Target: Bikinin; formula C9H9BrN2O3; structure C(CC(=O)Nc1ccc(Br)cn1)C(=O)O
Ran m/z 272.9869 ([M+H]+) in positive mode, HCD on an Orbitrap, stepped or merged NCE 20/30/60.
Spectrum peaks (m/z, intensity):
mzs = { 45.034,55.018,67.042,73.028,94.052,101.023,153.949,155.944,166.995,172.971,173.955,184.971,194.990,208.971,226.982,254.976,272.987 };
intensities = { 3,23,2,14,20,30,3,7,2,100,56,9,6,41,81,43,26 };
